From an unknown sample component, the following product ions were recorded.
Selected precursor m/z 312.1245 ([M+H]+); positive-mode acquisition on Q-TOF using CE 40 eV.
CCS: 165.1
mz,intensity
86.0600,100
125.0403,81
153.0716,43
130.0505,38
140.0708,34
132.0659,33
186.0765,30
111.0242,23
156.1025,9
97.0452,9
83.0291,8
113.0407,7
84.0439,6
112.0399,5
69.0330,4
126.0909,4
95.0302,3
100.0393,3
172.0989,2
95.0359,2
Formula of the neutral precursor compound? C15H18FNO5
What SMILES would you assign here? C(C)C(Oc1ccccc1F)C(=O)N1CCOC(C(=O)O)C1
